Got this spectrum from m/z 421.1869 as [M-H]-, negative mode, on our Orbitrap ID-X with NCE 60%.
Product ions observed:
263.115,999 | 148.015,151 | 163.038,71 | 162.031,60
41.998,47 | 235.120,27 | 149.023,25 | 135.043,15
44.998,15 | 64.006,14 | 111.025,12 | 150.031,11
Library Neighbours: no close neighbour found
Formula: C23H26N4O4
Diagnostic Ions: 41.998 = cyanate
Smiles: COc1ccc2ccccc2c1C1NC(=O)NC2=C1C(=O)N(CCN1CCOCC1)C2
